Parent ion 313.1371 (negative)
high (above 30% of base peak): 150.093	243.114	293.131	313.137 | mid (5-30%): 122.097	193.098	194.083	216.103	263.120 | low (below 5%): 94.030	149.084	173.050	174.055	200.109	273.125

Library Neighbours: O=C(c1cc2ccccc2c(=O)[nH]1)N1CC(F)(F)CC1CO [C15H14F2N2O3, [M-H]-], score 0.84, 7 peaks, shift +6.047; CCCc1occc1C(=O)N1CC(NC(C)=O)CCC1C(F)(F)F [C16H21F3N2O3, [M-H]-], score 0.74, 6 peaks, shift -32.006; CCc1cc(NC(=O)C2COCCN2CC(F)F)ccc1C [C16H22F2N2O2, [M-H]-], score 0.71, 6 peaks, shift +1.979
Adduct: [M-H]-
Neutral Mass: 314.1442
Formula: C15H20F2N2O3
Smiles: CC(C)Cc1cc(C(=O)N2CC(F)(F)CC2CO)cc(O)n1
Instrument: Bruker timsTOF Pro 2
Collision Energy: stepped 20/40/60 eV
Ccs: 177.1
